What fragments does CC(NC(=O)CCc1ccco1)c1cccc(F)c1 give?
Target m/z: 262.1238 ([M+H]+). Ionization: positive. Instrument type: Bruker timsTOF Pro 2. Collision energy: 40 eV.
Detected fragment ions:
strong (>30%): 81.0335 [C5H5O+] 103.0547 [C8H7+] 123.0608 [C8H8F+]
medium (5-30%): 77.0386 [C6H5+] 95.0495 [C6H7O+]
CCS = 160.1
